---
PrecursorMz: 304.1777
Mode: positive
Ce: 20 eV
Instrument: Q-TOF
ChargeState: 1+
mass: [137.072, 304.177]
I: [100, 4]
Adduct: [M+H]+. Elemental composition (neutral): C15H21N5O2. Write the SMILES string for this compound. Cc1nn(C)c(C)c1C(=O)NC1CCCC1Oc1cn[nH]c1.
